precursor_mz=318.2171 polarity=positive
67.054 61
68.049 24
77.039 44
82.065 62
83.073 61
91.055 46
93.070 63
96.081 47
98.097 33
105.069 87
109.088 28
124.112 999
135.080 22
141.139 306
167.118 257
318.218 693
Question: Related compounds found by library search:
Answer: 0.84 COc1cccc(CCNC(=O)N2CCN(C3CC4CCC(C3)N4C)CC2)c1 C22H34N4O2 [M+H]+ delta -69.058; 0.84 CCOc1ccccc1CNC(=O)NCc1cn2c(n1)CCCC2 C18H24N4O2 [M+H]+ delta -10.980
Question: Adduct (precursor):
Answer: [M+H]+
Question: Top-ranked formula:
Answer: C18H27N3O2
Question: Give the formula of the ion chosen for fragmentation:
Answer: C18H28N3O2+
Question: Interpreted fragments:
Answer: 167.118 C9H15N2O+, 141.139 C8H17N2+, 124.112 C8H14N+, 105.069 C8H9+, 93.070 C7H9+
Question: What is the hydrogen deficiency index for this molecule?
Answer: 7
Question: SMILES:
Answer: CN1C2CCC1CC(NC(=O)NCc1ccc(CCO)cc1)C2
Question: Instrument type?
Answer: Bruker timsTOF Pro 2
Question: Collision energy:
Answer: 20/40/60 eV combined
Question: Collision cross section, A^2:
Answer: 178.1
